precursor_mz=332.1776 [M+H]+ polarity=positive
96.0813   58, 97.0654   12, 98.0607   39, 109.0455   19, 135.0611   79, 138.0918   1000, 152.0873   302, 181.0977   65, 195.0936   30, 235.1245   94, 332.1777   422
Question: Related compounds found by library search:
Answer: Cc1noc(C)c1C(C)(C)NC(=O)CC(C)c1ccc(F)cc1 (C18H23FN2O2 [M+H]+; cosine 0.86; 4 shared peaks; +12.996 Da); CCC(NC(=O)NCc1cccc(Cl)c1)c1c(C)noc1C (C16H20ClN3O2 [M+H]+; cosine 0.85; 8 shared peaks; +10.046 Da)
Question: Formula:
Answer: C18H22FN3O2
Question: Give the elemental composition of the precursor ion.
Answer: C18H23FN3O2+
Question: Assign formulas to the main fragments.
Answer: 235.1245 C13H16FN2O+; 195.0936 C10H12FN2O+; 181.0977 C9H13N2O2+; 152.0873 C9H11FN+; 138.0918 C8H12NO+; 135.0611 C9H8F+; 98.0607 C5H8NO+; 96.0813 C6H10N+
Question: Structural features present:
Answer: urea; benzene ring; aryl fluoride
Question: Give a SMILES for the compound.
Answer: CCC(NC(=O)NC1CC1c1cccc(F)c1)c1c(C)noc1C
Question: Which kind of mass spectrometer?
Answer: Bruker timsTOF Pro 2
Question: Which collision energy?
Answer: 20 eV
Question: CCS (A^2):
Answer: 180.3
